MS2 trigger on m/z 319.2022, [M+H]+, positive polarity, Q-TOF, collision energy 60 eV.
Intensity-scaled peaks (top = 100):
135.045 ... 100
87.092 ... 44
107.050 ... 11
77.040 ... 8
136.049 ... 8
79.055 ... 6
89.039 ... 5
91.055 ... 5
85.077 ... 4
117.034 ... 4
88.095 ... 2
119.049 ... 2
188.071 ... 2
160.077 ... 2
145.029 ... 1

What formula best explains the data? C18H26N2O3. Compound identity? 3-{2-[4-(2-methylbutan-2-yl)piperazin-1-yl]-2-oxoethyl}benzoic acid. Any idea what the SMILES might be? CCC(C)(C)N1CCN(C(=O)Cc2cccc(C(=O)O)c2)CC1.
